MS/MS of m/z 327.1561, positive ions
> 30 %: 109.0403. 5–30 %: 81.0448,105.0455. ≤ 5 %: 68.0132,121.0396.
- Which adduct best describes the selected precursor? [M+H]+
- Molecular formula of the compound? C16H18N6O2
- Formula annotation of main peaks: 109.0403 C5H5N2O+; 105.0455 C6H5N2+; 81.0448 C4H5N2+
- Best-matching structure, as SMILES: CC(C)C(NC(=O)c1cn(C)cn1)c1nc(-c2cccnc2)no1
- MS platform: Bruker timsTOF Pro 2
- CE: 60 eV
- CCS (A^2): 181.8
